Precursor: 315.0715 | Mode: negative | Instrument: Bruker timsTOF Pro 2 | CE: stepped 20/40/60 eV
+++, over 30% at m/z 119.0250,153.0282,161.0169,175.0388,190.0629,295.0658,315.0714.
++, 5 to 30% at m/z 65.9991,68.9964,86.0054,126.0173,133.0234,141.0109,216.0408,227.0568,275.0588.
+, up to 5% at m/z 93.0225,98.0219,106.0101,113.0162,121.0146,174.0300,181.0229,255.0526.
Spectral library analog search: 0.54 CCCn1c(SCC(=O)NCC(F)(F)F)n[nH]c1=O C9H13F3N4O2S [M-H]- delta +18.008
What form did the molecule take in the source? [M-H]-
Monoisotopic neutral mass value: 316.0783
What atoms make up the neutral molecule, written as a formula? C12H11F3N4O3
Interpreted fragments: 295.0658 C12H9F2N4O3-; 275.0588 C12H8FN4O3-; 227.0568 C11H7N4O2-; 216.0408 C10H6N3O3-; 68.9964 CF3-
Connectivity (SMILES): COc1ccc(-c2noc(CC(=O)NCC(F)(F)F)n2)cn1
